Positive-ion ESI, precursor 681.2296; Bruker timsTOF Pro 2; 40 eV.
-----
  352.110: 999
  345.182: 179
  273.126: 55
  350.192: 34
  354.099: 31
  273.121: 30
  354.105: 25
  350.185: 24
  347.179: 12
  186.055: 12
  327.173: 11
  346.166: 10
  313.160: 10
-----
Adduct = [2M+Na]+
Neutral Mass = 329.1198
Formula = C17H19N3O2S
Smiles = O=C(Nc1ccc(N2CCOCC2)cn1)c1sccc1C1CC1
